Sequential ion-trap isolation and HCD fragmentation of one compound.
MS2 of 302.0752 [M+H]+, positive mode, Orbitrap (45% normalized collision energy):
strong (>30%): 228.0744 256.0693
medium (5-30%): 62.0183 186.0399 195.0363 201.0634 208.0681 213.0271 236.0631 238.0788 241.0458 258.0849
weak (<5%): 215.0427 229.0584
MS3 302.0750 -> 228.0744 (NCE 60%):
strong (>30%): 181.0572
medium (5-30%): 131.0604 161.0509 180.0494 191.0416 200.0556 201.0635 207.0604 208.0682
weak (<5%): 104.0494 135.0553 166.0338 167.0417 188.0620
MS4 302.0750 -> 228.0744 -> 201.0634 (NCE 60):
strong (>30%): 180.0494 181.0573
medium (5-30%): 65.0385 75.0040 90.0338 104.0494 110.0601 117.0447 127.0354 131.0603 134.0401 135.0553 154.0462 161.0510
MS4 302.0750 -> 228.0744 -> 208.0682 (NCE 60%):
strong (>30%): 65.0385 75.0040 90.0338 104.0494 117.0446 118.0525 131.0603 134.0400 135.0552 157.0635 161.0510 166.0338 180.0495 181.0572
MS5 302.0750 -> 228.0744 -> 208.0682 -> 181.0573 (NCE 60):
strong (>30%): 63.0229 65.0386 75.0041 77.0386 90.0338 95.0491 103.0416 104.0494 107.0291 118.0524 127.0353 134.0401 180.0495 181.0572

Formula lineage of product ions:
C12H11F3N3O3+ -(C2H2O3)-> C10H9F3N3+ -(CHN)-> C9H8F3N2+
C12H11F3N3O3+ -(C2H2O3)-> C10H9F3N3+ -(FH)-> C10H8F2N3+ -(CHN)-> C9H7F2N2+
Which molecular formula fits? C12H10F3N3O3
Translate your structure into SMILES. CC(NC(=O)c1ccn2cc(C(F)(F)F)nc2c1)C(=O)O
